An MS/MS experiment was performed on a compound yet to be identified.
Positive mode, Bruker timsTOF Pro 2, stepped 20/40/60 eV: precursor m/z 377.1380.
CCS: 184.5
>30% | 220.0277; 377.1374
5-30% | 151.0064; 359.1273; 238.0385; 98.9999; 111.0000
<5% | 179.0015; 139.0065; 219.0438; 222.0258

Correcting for [M+H]+, the parent compound comes out at 377.1380 - 1.0073 = 376.1307 Da.
Filtering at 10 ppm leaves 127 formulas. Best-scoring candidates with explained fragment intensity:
C10H21N10O2PS 0.0 ppm, 100%
C15H24N2O7S +0.8 ppm, 99%
C18H21ClN4O3 +1.3 ppm, 99%
C13H26F2N2O4S2 +1.4 ppm, 100%
C17H21N4O4P +1.8 ppm, 100%
Both C18H21ClN4O3 and C17H21N4O4P account for the product ions equally. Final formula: C18H21ClN4O3 (+1.3 ppm, RDBE 10).
Taking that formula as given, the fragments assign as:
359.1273 C18H20ClN4O2+, loss of water (H2O)
220.0277 C10H7ClN3O+, loss of C8H15NO2
111.0000 C6H4Cl+, loss of C12H18N4O3
Putative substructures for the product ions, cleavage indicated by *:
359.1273 *C(=O)CCC1CCCCN1C(=O)c1nc(C)n(-c2ccccc2Cl)n1
220.0277 *C(=O)c1nc(C)n(-c2ccccc2Cl)n1
111.0000 *c1ccccc1Cl
Pretty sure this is Cc1nc(C(=O)N2CCCCC2CCC(=O)O)nn1-c1ccccc1Cl - formula checks out as C18H21ClN4O3.
